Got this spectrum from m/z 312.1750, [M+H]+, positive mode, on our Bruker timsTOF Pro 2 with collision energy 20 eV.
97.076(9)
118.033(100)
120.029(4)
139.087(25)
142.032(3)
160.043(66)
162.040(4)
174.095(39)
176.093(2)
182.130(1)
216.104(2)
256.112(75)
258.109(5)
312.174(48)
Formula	C15H25N3O2S
Precursor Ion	C15H26N3O2S+
Name	2-(tert-butylsulfanyl)-1-[3-(3,5-dimethyl-1H-pyrazol-4-yl)morpholin-4-yl]ethan-1-one
Smiles	c1(C2COCCN2C(=O)CSC(C)(C)C)c(C)n[nH]c1C
